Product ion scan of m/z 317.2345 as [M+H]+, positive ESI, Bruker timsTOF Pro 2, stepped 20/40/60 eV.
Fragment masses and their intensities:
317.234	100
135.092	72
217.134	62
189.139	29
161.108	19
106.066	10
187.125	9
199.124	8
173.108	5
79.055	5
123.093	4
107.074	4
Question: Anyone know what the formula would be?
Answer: C18H28N4O
Question: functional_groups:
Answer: amide, tertiary amine, aniline nitrogen, pyridine, piperidine, piperazine
Question: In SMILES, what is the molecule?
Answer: c1cc(CC)cnc1N1CCC(C(=O)N2CCN(C)CC2)CC1
